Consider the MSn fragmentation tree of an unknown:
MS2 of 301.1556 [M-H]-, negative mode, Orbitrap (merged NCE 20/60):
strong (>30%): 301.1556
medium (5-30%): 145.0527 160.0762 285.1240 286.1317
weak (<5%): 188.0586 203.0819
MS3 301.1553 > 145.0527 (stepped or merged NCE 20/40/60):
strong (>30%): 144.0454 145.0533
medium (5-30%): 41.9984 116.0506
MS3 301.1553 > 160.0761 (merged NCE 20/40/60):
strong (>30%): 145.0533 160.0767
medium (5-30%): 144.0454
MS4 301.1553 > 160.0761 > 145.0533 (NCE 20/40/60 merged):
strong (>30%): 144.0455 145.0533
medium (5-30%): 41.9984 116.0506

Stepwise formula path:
C17H21N2O3- -(C8H14NO2)-> C9H7NO-
C17H21N2O3- -(C7H11NO2)-> C10H10NO- -(CH3)-> C9H7NO-
1. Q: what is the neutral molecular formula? C17H22N2O3
2. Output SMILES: c1(C(=O)NC2CCC(O)CC2)ccc2c(c1)C(C)(C)C(=O)N2
